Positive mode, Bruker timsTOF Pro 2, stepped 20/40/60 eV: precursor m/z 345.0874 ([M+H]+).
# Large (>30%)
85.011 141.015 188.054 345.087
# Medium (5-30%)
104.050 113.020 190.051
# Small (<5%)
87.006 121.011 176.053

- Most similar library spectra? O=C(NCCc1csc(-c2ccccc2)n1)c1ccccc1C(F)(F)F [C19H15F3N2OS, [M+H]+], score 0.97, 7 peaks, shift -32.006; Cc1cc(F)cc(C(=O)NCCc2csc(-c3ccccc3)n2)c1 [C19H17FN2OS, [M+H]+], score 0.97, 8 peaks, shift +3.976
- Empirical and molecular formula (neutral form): C18H14F2N2OS
- Assign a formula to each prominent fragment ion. 176.053 C10H10NS+; 141.015 C7H3F2O+; 113.020 C6H3F2+
- Proposed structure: N(CCc1csc(-c2ccccc2)n1)C(=O)c1cccc(F)c1F
